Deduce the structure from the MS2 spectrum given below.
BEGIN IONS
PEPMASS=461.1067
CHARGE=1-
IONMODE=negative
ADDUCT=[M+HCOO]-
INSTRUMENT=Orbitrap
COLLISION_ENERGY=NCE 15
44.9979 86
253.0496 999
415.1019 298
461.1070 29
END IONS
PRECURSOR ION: C22H21O11-
FRAGMENTS: 415.1019 C21H19O9-; 253.0496 C15H9O4-; 44.9979 CHO2-
NEUTRAL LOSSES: CH2O2 (formic acid from the adduct) to 415.1019
FORMULA: C21H20O9
NP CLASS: Shikimates and Phenylpropanoids / Isoflavonoids
NAME: Daidzin
SMILES: O=c1c(-c2ccc(O)cc2)coc2cc(OC3OC(CO)C(O)C(O)C3O)ccc12
REPORTED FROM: Glycine max, Pueraria montana, among others
